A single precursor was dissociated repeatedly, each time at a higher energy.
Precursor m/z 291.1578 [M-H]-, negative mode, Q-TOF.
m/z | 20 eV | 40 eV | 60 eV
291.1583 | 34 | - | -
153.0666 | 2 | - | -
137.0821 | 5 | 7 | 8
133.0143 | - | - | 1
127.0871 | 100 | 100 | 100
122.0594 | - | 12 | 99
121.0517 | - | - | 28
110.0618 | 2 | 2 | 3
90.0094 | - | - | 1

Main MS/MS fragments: 127.0871 C6H11N2O-; 122.0594 C7H8NO-; 121.0517 C5H5N4-. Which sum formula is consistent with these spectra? C13H20N6O2. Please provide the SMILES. CN(C)c1ncc(NC(=O)N2CCCC(C(N)=O)C2)cn1.
